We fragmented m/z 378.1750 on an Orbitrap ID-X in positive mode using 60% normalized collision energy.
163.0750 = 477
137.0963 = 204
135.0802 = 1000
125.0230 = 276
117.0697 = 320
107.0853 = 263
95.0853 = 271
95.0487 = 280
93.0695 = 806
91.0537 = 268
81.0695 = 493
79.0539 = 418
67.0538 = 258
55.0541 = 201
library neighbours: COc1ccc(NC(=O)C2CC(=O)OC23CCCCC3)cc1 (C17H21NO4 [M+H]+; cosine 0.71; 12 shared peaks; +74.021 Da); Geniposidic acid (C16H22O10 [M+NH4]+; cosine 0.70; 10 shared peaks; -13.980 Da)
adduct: [M+NH4]+
formula: C16H24O9
fragments: 163.0750 C10H11O2+; 135.0802 C9H11O+; 93.0695 C7H9+; 81.0695 C6H9+; 79.0539 C6H7+
class: Terpene glycosides
np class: Terpenoids; Monoterpenoids; Iridoids monoterpenoids
groups: carboxylic acid; alcohol; glycoside
smiles: CC1CCC2C(C(=O)O)=COC(OC3OC(CO)C(O)C(O)C3O)C12
reported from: Argylia radiata, Nepeta cataria, Pedicularis verticillata and others
